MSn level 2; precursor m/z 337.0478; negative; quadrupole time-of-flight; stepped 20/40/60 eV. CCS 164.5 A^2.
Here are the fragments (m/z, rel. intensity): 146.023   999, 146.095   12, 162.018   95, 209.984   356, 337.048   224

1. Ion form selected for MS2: [M-H]-
2. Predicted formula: C12H13F3N2O4S
3. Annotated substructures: carboxylic acid, sulfonamide, pyridine, piperidine, trifluoromethyl
4. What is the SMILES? O=C(O)C1CCCCN1S(=O)(=O)c1cccnc1C(F)(F)F
5. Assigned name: 1-{[2-(trifluoromethyl)pyridin-3-yl]sulfonyl}piperidine-2-carboxylic acid
